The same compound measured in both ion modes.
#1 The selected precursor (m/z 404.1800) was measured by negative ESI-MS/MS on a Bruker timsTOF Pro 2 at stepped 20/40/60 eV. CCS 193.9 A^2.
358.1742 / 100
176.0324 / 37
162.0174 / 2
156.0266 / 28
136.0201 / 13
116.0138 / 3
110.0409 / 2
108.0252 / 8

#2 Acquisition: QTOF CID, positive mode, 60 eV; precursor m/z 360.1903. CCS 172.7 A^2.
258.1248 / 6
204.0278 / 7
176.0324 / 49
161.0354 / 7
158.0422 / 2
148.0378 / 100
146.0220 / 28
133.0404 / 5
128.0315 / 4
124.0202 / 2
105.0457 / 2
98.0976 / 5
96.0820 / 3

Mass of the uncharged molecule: 359.1818 from 404.1800 as [M+HCOO]-; 359.1830 from 360.1903 as [M+H]+.
FORMULA: C17H24F3N3O2
FRAGMENTS: from the [M+H]+ precursor, 204.0278 C8H5F3NO2+; 176.0324 C7H5F3NO+; 161.0354 C8H5N2O2+; 148.0378 C6H5F3N+; 146.0220 C6H3F3N+
NAME: 2-[2-oxo-3-(trifluoromethyl)-1,2-dihydropyridin-1-yl]-N-{[1-(propan-2-yl)piperidin-3-yl]methyl}acetamide
SMILES: CC(C)N1CCCC(CNC(=O)Cn2cccc(C(F)(F)F)c2=O)C1
